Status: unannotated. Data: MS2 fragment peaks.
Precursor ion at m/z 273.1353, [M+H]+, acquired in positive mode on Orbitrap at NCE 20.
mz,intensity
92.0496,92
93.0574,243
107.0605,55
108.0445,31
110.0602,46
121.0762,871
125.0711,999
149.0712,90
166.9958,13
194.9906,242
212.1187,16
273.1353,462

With [M+H]+ as the ion type, we get M = 273.1353 - 1.0073 = 272.1280.
Formula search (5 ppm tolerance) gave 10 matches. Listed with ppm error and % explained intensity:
C6H18ClFN8O +1.5 ppm, 45%
C11H17FN4O3 -1.6 ppm, 90%
C14H16N4O2 +2.6 ppm, 91%
C12H21N2O3P -3.5 ppm, 90%
C13H21ClN2O2 -4.2 ppm, 87%
Candidate C14H16N4O2 preferred (+2.6 ppm, RDBE 9); candidates such as C11H17FN4O3 achieve the same coverage only with more heteroatom kinds.
Can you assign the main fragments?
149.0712 C8H9N2O+, loss of C6H8N2O
125.0711 C6H9N2O+, loss of C8H8N2O
121.0762 C7H9N2+, loss of C7H8N2O2
93.0574 C6H7N+, loss of C8H10N3O2
92.0496 C6H6N+, loss of C8H11N3O2
Identified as C1CCc2cn[nH]c2C1C(=O)NOCc1cccnc1 (molecular formula C14H16N4O2).
